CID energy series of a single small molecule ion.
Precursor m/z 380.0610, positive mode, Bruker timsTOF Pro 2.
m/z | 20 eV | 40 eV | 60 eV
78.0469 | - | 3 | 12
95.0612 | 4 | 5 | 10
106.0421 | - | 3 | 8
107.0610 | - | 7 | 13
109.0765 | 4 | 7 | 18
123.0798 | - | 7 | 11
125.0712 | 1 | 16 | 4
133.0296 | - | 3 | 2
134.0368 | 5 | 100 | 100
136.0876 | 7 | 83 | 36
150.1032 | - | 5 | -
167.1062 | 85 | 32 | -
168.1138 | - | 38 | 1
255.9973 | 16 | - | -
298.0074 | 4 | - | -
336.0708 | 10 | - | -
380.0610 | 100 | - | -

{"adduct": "[M+H]+", "fragments": "336.0708 C15H19BrN3O+, 255.9973 C10H11BrNO2+, 168.1138 C8H14N3O+, 136.0876 C7H10N3+, 125.0712 C6H9N2O+, 109.0765 C6H9N2+, 107.0610 C6H7N2+, 78.0469 C6H6+", "formula": "C16H18BrN3O3", "smiles": "Cn1cc(C2CN(C(C(=O)O)c3ccccc3Br)CCO2)cn1"}
